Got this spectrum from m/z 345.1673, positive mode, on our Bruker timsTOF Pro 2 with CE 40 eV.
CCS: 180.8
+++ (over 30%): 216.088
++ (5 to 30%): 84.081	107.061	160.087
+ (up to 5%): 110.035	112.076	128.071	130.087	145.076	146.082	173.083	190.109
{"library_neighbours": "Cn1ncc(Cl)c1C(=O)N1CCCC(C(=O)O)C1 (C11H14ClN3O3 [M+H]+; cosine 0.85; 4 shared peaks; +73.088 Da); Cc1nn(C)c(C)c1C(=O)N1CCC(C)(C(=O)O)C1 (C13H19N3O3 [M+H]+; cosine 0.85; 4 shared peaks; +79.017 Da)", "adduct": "[M+H]+", "formula": "C16H20N6O3", "smiles": "Cc1cc(C)nc(-n2nccc2NC(=O)N2CCC(C)(C(=O)O)C2)n1"}
